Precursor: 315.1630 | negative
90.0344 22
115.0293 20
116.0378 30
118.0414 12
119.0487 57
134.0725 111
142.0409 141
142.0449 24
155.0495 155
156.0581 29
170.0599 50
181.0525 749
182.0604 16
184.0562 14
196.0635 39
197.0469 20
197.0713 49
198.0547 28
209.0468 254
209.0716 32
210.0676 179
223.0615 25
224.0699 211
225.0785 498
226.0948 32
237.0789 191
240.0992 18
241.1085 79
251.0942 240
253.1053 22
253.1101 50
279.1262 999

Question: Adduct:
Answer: [M-H]-
Question: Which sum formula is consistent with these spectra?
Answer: C17H21FN4O
Question: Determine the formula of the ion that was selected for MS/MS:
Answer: C17H20FN4O-
Question: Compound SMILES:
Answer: CC(C)c1cc(C(=O)Nc2c(F)cccc2N2CCCC2)n[nH]1
Question: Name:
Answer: N-[2-fluoro-6-(pyrrolidin-1-yl)phenyl]-5-(propan-2-yl)-1H-pyrazole-3-carboxamide
Question: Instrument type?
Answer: Bruker timsTOF Pro 2
Question: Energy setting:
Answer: 60 eV
Question: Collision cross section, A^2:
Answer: 179.9
